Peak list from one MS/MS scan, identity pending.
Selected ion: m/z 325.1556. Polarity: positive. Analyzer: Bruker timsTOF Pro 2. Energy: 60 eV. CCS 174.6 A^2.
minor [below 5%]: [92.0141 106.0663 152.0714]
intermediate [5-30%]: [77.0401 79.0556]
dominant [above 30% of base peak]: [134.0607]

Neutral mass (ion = [M+H]+): 325.1556 - 1.0073 = 324.1483 Da.
formula_candidates=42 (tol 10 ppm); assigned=C19H20N2O3; error=+2.9 ppm; rdbe=11
Assign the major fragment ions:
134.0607 C8H8NO+, loss of C11H13NO2
106.0663 C7H8N+, loss of C12H13NO3
79.0556 C6H7+, loss of C13H14N2O3
77.0401 C6H5+, loss of C13H16N2O3; phenyl
Which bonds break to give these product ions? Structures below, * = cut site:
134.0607 *c1cc2c(cn1)OCCC2
79.0556 *c1ccccc1
77.0401 *c1ccccc1
Candidate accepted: O=C(c1cc2c(cn1)OCCC2)N(c1ccccc1)C1CCOC1, C19H20N2O3.
